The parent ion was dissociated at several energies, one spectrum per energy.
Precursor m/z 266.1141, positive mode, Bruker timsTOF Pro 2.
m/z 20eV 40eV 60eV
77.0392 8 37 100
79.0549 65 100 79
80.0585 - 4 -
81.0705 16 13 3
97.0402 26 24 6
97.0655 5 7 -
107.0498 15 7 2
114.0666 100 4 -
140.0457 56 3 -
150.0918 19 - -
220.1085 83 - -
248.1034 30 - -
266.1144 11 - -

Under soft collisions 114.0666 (C4H8N3O+) leads; under hard collisions 77.0392 (C6H5+) leads.
{"adduct": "[M+H]+", "fragments": "248.1034 C12H14N3O3+, 220.1085 C11H14N3O2+, 150.0918 C9H12NO+, 140.0457 C5H6N3O2+, 114.0666 C4H8N3O+, 107.0498 C7H7O+, 97.0402 C4H5N2O+, 81.0705 C6H9+", "formula": "C12H15N3O4", "smiles": "C1C=CCC(C(=O)O)(C(=O)NC(C)c2ncon2)C1", "name": "1-{[1-(1,2,4-oxadiazol-3-yl)ethyl]carbamoyl}cyclohex-3-ene-1-carboxylic acid"}
